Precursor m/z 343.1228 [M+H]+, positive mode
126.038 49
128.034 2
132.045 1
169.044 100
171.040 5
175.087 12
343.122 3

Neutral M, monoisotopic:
342.1150
So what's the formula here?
C17H18N4O2S
Q: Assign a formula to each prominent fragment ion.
175.087 C10H11N2O+, 169.044 C7H9N2OS+, 126.038 C6H8NS+
Structure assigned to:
3-(4-cyanophenoxy)-N-[1-(4-methyl-1,3-thiazol-2-yl)ethyl]azetidine-1-carboxamide
Inferred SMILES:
Cc1csc(C(C)NC(=O)N2CC(Oc3ccc(C#N)cc3)C2)n1
MS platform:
Bruker timsTOF Pro 2
Which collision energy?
20 eV
CCS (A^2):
191.4
